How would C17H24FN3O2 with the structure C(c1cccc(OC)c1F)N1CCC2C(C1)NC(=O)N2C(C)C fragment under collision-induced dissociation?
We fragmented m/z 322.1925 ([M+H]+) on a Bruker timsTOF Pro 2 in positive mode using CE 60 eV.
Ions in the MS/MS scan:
139.0559	100	C8H8FO+
109.0452	63	C7H6F+
96.0372	34	C6H5F+
83.0293	21	C5H4F+
91.0544	15	C7H7+
124.0323	15
77.0388	11	C6H5+
105.0340	11	C7H5O+
CCS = 173.2
